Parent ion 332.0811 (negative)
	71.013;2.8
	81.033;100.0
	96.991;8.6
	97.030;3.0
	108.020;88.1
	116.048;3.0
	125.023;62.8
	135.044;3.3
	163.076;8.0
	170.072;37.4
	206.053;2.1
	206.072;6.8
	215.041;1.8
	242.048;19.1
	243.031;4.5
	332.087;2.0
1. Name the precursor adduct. [M-H]-
2. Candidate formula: C16H16ClN3O3
3. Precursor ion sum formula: C16H15ClN3O3-
4. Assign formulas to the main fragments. 242.048 C13H9ClN3-; 170.072 C10H8N3-; 125.023 C6H5O3-; 108.020 C4H2N3O-; 81.033 C5H5O-
5. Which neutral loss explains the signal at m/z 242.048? C3H6O3
6. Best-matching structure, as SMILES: O=C(O)C1CCC1C(=O)Nc1nccn1Cc1ccccc1Cl
7. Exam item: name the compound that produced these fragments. rac-(1R,2R)-2-({1-[(2-chlorophenyl)methyl]-1H-imidazol-2-yl}carbamoyl)cyclobutane-1-carboxylic acid
8. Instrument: Bruker timsTOF Pro 2
9. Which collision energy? 40 eV
10. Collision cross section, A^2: 188.0
